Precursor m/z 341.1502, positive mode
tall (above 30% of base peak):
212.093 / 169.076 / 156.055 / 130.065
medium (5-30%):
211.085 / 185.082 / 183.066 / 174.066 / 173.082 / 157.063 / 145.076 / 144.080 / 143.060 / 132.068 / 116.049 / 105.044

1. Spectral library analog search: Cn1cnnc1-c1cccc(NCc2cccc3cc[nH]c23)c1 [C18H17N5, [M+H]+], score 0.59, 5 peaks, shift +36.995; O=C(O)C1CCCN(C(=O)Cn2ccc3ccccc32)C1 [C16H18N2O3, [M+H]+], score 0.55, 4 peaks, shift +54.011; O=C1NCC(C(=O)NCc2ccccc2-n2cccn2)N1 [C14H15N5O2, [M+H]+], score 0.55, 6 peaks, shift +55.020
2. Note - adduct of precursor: [M+H]+
3. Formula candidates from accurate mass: C20H16N6 (-2.1 ppm), C17H22F2N2OS (+2.4 ppm), C22H19F3 (-2.8 ppm), C16H27ClF2OS (-2.9 ppm); 28 CHNOPSFCl formulas within 5 ppm
4. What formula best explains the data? C20H16N6
5. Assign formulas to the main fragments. 212.093 C11H10N5+; 144.080 C10H10N+; 130.065 C9H8N+
6. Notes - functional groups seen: benzene ring, pyridine, indole, pyrimidine
7. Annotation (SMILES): c1ccc(-c2ccnc3nc(CCc4c[nH]c5ccccc45)nn23)nc1
8. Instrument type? Orbitrap ID-X
9. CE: NCE 60
